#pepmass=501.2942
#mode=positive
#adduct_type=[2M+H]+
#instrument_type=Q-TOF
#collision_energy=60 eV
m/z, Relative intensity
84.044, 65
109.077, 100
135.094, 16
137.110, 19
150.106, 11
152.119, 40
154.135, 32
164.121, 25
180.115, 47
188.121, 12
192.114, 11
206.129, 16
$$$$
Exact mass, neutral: 250.1430. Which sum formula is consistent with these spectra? C12H18N4O2. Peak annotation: 180.115 C9H14N3O+; 164.121 C9H14N3+; 152.119 C8H14N3+; 109.077 C6H9N2+; 84.044 C4H6NO+. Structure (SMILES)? Cn1ncc2c1CCCN(C(=O)C1(O)CNC1)C2.
